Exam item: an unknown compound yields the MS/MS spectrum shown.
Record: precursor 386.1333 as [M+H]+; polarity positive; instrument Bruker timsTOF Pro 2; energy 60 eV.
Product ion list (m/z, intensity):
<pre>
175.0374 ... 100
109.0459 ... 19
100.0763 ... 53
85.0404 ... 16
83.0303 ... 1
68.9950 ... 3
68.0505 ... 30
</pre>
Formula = C17H18F3N3O4
Smiles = COC1CC(c2nnc(C)o2)N(C(=O)Cc2ccc(OC(F)(F)F)cc2)C1
